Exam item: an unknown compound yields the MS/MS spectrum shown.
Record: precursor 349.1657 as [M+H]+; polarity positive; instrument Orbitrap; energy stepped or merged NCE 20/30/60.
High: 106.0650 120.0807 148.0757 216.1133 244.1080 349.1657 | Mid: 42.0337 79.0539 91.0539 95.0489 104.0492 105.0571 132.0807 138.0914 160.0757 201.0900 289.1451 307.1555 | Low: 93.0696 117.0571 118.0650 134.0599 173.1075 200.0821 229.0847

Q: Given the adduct [M+H]+, what is the neutral mass? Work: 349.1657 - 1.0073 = 348.1584 Da.
There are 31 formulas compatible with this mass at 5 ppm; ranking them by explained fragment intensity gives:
C20H20N4O2 -0.6 ppm, 100%
C11H22FN8O2P -0.9 ppm, 100%
C17H21FN4O3 -3.9 ppm, 100%
C10H18F2N10O2 +0.6 ppm, 98%
C12H22ClFN8O -1.4 ppm, 90%
Parsimony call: C20H20N4O2 (-0.6 ppm, RDBE 13) beats C17H21FN4O3, which covers the fragments equally but needs more heteroatom kinds.
MS2 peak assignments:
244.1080 C13H14N3O2+, loss of C7H7N
216.1133 C12H14N3O+, loss of C8H7NO
148.0757 C9H10NO+, loss of C11H11N3O
120.0807 C8H10N+, loss of C12H11N3O2
106.0650 C7H8N+, loss of C13H13N3O2
Fragment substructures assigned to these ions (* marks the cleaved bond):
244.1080 *C(=O)CC(*)c1noc(-c2cccc(N(C)C)c2)n1
148.0757 *CC(=O)N(C*)c1ccccc1
120.0807 *c1cccc(N(C)C)c1
Answer: 4-{5-[3-(dimethylamino)phenyl]-1,2,4-oxadiazol-3-yl}-1-phenylpyrrolidin-2-one; C20H20N4O2; CN(C)c1cccc(-c2nc(C3CC(=O)N(c4ccccc4)C3)no2)c1
Which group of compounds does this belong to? Pyrrolidines / Phenylpyrrolidines
